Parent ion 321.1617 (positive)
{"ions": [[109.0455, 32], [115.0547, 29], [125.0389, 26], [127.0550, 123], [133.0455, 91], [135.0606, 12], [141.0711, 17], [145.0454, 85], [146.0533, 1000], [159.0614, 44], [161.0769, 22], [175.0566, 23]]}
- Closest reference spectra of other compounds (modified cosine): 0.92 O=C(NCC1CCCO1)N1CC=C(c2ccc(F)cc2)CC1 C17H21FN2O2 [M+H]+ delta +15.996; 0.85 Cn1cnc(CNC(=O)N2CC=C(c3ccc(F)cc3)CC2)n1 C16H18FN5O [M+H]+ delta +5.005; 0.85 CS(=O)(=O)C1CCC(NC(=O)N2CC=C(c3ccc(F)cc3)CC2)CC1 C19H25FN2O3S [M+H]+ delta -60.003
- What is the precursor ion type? [M+H]+
- Candidate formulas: C17H21FN2O3 (+2.5 ppm), C15H23F3N2S (+3.2 ppm), C10H18F2N8O2 (+7.3 ppm); 34 CHNOPSFCl formulas within 10 ppm
- Which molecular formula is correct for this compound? C17H21FN2O3
- What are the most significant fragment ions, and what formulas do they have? 159.0614 C11H8F+, 146.0533 C10H7F+, 145.0454 C10H6F+, 133.0455 C9H6F+, 109.0455 C7H6F+
- Are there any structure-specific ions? 109.0455 = fluorobenzyl
- Which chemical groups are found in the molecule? ester; methoxy; urea; benzene ring; aryl fluoride
- Identify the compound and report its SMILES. COC(=O)CCCNC(=O)N1CC=C(c2ccc(F)cc2)CC1
- Instrument: Bruker timsTOF Pro 2
- Collision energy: 60 eV
- CCS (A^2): 180.6
